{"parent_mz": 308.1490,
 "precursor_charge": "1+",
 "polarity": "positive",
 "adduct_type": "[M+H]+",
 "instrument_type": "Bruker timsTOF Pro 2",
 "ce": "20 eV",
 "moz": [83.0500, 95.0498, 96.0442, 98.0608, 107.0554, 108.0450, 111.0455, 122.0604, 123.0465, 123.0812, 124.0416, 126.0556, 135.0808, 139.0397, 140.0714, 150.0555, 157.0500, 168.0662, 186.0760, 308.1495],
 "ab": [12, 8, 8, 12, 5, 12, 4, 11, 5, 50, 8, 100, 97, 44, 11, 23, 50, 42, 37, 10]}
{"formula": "C16H21NO5", "smiles": "CC1(C)CN(C(=O)C2=CC(O)C(O)C(O)C2)C1c1ccco1", "name": "(1R,2S,3R)-5-[2-(furan-2-yl)-3,3-dimethylazetidine-1-carbonyl]cyclohex-4-ene-1,2,3-triol"}
